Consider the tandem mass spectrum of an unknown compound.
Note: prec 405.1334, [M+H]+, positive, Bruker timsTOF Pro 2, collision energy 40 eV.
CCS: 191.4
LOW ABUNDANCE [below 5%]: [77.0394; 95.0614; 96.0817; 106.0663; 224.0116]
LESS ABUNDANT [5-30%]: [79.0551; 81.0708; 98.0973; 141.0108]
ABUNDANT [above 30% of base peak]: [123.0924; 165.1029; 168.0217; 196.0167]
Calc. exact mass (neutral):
404.1251
Precursor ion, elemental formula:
C19H22ClN4O4+
What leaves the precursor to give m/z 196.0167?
C10H15N3O2
List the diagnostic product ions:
77.0394 = phenyl
Suggest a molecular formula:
C19H21ClN4O4
Double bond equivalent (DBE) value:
11
Canonical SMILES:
Cc1nc(C2(NC(=O)CN3C(=O)COc4ccc(Cl)cc43)CCCCC2)no1
